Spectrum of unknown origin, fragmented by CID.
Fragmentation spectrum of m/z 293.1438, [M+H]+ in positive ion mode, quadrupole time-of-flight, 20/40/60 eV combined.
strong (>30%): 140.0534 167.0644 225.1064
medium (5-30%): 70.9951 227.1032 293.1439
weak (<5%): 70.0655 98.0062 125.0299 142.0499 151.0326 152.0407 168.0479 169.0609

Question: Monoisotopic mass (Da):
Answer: 292.1358
Question: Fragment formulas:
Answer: 225.1064 C11H17N2OS+, 167.0644 C8H11N2S+, 152.0407 C7H8N2S+, 151.0326 C7H7N2S+, 140.0534 C7H10NS+
Question: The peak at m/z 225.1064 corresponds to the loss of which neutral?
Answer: C3H4N2
Question: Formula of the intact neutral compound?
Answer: C14H20N4OS
Question: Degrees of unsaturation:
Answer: 7
Question: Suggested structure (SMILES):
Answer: CC(Cn1ccnc1)NC(=O)Cc1csc(C(C)C)n1
